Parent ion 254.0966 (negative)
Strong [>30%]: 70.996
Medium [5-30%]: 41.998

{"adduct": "[M-H]-", "formula": "C11H17N3O2S", "groups": "amide, alcohol", "smiles": "Cc1nnsc1C(=O)NCC1(O)CCCCC1", "instrument": "Orbitrap ID-X", "collision_energy": "NCE 60"}
